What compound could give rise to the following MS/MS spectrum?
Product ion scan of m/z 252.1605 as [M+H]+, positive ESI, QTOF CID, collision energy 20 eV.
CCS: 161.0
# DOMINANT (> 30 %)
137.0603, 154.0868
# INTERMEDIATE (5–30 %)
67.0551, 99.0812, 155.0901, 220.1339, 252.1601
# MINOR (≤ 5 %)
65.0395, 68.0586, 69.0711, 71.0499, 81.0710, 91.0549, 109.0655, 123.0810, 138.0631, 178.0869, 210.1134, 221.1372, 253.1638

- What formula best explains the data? C14H21NO3
- SMILES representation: COCC(NC(=O)c1occc1C(C)C)C1CC1
